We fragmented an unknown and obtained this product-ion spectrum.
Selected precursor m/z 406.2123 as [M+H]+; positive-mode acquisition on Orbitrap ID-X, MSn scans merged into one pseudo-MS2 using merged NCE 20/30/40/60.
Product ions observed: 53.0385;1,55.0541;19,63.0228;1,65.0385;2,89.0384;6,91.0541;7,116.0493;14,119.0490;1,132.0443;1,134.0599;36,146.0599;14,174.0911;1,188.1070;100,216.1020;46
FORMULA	C24H27N3O3
NAME	EiM08-27874
SMILES	COc1ccc2[nH]cc(CCNC(=O)C(C(C)C)N3Cc4ccccc4C3=O)c2c1
